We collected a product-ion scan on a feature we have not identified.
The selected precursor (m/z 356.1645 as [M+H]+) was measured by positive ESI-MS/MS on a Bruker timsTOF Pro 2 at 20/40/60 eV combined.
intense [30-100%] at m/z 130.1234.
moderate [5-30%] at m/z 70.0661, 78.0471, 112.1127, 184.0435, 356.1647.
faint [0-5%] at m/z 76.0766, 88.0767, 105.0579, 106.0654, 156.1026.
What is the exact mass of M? 355.1566. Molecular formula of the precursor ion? C16H26N3O4S+. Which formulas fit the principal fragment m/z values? 184.0435 C8H10NO2S+; 130.1234 C7H16NO+; 112.1127 C7H14N+; 78.0471 C6H6+; 70.0661 C4H8N+. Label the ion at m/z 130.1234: C7H16NO+. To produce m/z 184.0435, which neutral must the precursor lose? C8H16N2O2. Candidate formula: C16H25N3O4S. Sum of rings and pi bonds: 6. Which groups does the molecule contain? aniline nitrogen, sulfonamide, urea, benzene ring, morpholine. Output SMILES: CCC1CN(C(=O)NCc2cccc(NS(C)(=O)=O)c2)CC(C)O1.
